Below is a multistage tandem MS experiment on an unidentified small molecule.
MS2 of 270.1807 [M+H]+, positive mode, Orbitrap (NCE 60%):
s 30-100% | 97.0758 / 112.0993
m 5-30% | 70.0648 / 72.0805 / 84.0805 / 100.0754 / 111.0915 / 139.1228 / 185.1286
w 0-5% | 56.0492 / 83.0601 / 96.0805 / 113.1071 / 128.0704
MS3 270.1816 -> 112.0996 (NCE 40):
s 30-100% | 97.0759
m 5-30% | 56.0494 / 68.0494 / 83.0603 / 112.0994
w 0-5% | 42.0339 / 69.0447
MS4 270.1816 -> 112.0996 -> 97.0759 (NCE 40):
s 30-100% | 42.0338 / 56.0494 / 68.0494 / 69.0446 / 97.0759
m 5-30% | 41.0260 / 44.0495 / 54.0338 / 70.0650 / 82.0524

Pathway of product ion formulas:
C13H24N3O3+ -(C7H12NO3)-> C6H12N2+ -(CH3)-> C5H9N2+
1. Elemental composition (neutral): C13H23N3O3
2. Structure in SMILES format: CC(C(=O)O)N1CCN(C(C)C(=O)NC2CC2)CC1
